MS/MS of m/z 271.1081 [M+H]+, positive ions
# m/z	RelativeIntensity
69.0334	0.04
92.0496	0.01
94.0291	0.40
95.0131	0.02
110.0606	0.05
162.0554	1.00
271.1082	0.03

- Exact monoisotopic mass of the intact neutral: 270.1004
- What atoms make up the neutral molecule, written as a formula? C15H14N2O3
- how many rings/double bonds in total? 10
- Structure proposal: c1(C)ccn(Cc2nc(-c3ccco3)oc2C)c(=O)c1
- Instrument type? Bruker timsTOF Pro 2
- Collision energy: 20/40/60 eV combined
- CCS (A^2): 159.9
